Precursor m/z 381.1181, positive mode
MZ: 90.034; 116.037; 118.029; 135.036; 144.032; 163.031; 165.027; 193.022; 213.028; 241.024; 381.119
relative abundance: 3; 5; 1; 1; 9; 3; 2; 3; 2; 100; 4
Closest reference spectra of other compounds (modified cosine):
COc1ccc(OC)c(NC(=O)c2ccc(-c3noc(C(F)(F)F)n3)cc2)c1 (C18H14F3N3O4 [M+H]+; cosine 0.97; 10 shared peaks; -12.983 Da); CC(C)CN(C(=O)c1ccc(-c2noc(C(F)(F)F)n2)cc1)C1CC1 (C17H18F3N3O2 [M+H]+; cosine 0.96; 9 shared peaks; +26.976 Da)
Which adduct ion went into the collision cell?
[M+H]+
Candidate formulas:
C12H13FN10O4 (+0.8 ppm), C17H15F3N4O3 (+3.2 ppm), C13H14F2N10S (+4.4 ppm); 151 CHNOPSFCl formulas within 10 ppm
Formula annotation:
C17H15F3N4O3
Double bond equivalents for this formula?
11
What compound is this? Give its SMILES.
N#CC1(CNC(=O)c2cccc(-c3noc(C(F)(F)F)n3)c2)CCOCC1
Chemical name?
N-[(4-cyanooxan-4-yl)methyl]-3-[5-(trifluoromethyl)-1,2,4-oxadiazol-3-yl]benzamide
Which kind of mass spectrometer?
Bruker timsTOF Pro 2
CE:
stepped 20/40/60 eV
